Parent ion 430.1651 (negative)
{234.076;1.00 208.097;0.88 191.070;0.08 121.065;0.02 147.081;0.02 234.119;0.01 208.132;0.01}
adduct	[M-H]-
neutral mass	431.1733
candidate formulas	C16H31FNO9P (+0.8 ppm), C24H27F2NO2S (-1.6 ppm), C26H25NO5 (-2.1 ppm), C14H22F5N7O3 (+4.5 ppm); 76 CHNOPSFCl formulas within 5 ppm
formula	C26H25NO5
class	Carboxylic acids and derivatives
groups	carboxylic acid; phenol; carbamate; benzene ring
smiles	Cc1cc(O)cc(C)c1CC(NC(=O)OCC1c2ccccc2-c2ccccc21)C(=O)O
name	Fmoc-D-2,6-Dimethyltyrosine
instrument	Orbitrap ID-X
collision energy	20% (normalized)
